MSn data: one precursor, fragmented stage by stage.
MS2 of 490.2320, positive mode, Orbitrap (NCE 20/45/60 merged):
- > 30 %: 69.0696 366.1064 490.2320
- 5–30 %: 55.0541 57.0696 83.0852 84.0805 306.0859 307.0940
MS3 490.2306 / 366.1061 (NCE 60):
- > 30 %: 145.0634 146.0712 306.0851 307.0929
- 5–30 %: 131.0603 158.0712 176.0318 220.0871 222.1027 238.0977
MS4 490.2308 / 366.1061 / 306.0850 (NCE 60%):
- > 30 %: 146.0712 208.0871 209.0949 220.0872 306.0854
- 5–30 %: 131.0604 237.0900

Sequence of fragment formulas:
C26H31F3N3O3+, minus C9H16 gives C17H15F3N3O3+, minus C2H4O2 gives C15H11F3N3O+
Adduct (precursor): [M+H]+. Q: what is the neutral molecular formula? C26H30F3N3O3. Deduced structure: CC1CC(n2c(Nc3ccc(OC(F)(F)F)cc3)nc3cc(CCC(=O)O)ccc32)CC(C)(C)C1.
